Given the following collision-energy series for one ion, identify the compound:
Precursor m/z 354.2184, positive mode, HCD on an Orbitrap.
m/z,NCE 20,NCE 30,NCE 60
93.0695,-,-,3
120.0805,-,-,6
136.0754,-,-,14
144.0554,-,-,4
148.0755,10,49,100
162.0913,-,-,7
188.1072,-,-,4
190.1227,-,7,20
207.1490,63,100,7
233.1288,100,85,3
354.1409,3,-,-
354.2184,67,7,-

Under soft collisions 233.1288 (C13H17N2O2+) leads; under hard collisions 148.0755 (C9H10NO+) leads.
1. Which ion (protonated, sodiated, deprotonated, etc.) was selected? [M+H]+
2. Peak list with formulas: 233.1288 C13H17N2O2+, 207.1490 C12H19N2O+, 190.1227 C12H16NO+, 148.0755 C9H10NO+, 136.0754 C8H10NO+
3. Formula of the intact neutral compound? C21H27N3O2
4. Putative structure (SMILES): COc1ccccc1N1CCC(CNC(=O)c2cc3c([nH]2)CCCC3)C1
